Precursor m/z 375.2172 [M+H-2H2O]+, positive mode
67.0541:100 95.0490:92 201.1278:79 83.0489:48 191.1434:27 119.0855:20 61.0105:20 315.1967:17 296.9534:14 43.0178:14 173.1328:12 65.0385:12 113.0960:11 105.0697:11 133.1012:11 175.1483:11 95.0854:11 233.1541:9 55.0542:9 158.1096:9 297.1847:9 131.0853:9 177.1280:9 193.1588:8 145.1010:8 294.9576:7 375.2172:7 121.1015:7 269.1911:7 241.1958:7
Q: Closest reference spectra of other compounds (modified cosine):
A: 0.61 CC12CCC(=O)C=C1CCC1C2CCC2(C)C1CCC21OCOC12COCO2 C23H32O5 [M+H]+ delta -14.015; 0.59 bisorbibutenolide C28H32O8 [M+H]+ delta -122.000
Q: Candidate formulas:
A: C23H38O2S2 (-0.7 ppm), C21H32F2N4S (-1.3 ppm), C18H39ClN4S2 (+1.4 ppm), C22H34O7 (+1.5 ppm), C10H29F3N10O4 (-3.6 ppm); 35 CHNOPSFCl formulas within 5 ppm
Q: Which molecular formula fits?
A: C22H34O7
Q: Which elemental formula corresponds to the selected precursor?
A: C22H31O5+
Q: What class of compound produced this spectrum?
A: Lipids and lipid-like molecules > Prenol lipids > Triterpenoids
Q: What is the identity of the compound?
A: forskolin
Q: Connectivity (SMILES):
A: C=CC1(C)CC(=O)C2(O)C(C)(O1)C(OC(C)=O)C(O)C1C(C)(C)CCC(O)C12C
Q: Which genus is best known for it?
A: Plectranthus
Q: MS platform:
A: Orbitrap ID-X
Q: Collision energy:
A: merged NCE 20/30/60
